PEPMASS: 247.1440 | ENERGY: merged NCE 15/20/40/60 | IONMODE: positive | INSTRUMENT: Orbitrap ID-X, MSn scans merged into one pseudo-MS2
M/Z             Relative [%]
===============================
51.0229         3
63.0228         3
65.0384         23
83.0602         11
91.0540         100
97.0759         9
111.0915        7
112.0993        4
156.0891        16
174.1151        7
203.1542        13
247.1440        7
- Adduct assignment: [M+H]+
- Determine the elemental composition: C14H18N2O2
- SMILES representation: O=C(OCc1ccccc1)N1CCNC2(CC2)C1
